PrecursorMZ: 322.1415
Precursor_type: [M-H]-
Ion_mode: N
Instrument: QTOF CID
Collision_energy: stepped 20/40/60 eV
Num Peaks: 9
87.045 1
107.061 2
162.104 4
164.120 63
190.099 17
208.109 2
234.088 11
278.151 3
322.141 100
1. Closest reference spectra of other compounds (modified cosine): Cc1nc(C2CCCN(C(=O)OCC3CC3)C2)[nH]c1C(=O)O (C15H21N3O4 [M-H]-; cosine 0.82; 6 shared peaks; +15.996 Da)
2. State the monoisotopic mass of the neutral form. 323.1481
3. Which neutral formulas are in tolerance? C14H27FNO2PS (+1.1 ppm), C15H21N3O5 (+2.0 ppm), C12H25N3O5S (-8.4 ppm), C19H21N3S (+9.8 ppm); 34 CHNOPSFCl formulas within 10 ppm
4. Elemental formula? C15H21N3O5
5. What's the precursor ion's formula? C15H20N3O5-
6. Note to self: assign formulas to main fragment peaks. 234.088 C11H12N3O3-; 190.099 C10H12N3O-; 164.120 C9H14N3-; 162.104 C9H12N3-
7. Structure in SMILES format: Cc1nc(C2CCCN(C(=O)OC3CCOC3)C2)[nH]c1C(=O)O
